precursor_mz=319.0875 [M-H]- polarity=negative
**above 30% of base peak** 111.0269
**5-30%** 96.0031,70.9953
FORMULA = C14H16N4O3S
FRAGMENTS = 111.0269 C6H7S-, 96.0031 C5H4S-
SMILES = Cc1cc(C(=O)N2Cc3nnc(C)n3CC2C(=O)O)sc1C
INSTRUMENT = Bruker timsTOF Pro 2
COLLISION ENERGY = 60 eV
CCS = 191.4
